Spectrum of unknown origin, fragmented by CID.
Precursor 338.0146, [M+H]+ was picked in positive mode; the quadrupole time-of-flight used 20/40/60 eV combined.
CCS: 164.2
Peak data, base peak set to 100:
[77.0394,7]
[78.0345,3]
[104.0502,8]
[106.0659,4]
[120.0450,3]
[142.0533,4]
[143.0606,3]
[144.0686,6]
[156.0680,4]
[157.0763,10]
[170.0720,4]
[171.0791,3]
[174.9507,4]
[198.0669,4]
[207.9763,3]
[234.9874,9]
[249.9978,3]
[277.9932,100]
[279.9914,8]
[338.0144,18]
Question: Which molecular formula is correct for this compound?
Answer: C13H12BrN3O3
Question: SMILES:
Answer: COC(=O)CNc1cccc(Oc2ncc(Br)cn2)c1
